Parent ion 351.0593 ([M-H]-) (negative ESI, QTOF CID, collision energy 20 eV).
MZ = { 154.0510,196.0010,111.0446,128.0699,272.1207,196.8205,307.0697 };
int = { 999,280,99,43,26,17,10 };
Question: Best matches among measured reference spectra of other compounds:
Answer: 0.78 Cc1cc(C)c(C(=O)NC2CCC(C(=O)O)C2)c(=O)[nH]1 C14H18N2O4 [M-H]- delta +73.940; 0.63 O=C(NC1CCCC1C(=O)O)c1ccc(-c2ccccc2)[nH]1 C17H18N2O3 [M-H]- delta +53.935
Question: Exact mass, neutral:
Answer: 352.0664
Question: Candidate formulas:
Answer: C12H16ClF2N4O2P (-0.5 ppm), C14H16N4O3S2 (+0.6 ppm), C11H18Cl2N6OS (+7.4 ppm), C9H14ClFN8O2S (+9.3 ppm); 139 CHNOPSFCl formulas within 10 ppm
Question: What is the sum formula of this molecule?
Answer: C14H16N4O3S2
Question: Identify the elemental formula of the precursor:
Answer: C14H15N4O3S2-
Question: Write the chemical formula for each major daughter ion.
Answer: 196.0010 C7H6N3S2-, 154.0510 C7H8NO3-, 111.0446 C6H7O2-
Question: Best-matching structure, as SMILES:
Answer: Cc1ccsc1-c1nsc(NC(=O)NC2CCC(C(=O)O)C2)n1
